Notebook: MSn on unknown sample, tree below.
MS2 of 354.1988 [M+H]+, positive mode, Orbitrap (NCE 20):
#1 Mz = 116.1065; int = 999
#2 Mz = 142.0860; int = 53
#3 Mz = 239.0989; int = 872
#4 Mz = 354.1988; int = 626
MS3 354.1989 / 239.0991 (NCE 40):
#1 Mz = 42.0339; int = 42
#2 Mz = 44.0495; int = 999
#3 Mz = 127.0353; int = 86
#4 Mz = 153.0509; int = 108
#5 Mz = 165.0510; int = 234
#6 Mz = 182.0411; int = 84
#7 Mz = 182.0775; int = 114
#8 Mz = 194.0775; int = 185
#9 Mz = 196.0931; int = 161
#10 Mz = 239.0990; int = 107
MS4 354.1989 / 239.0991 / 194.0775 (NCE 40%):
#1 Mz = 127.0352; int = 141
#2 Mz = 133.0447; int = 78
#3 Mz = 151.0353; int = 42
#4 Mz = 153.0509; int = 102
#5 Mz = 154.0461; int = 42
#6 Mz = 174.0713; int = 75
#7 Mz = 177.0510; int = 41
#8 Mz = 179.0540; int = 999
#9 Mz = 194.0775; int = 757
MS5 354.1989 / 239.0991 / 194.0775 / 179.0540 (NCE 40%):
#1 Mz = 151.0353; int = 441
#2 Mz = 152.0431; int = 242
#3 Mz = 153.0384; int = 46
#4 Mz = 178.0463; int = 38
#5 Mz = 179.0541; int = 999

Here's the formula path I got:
C18H26F2N3O2+, minus C6H13NO gives C12H13F2N2O+, minus CH3NO gives C11H10F2N+, minus CH3 gives C10H7F2N+
- Which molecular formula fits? C18H25F2N3O2
- Resolved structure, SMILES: COCC1CCN(C(=O)NC2CCN(C)C2c2ccc(F)c(F)c2)C1
- Chemical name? N-[2-(3,4-difluorophenyl)-1-methylpyrrolidin-3-yl]-3-(methoxymethyl)pyrrolidine-1-carboxamide
